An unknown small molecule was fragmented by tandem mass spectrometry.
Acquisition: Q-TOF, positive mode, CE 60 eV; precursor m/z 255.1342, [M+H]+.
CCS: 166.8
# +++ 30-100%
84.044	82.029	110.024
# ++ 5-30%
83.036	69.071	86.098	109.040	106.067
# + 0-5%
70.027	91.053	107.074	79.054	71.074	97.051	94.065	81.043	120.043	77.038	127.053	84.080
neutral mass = 254.1267
precursor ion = C12H19N2O4+
formula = C12H18N2O4
groups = ester; amide; methoxy
smiles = COC(=O)C(NC(=O)c1ocnc1C)C(C)(C)C
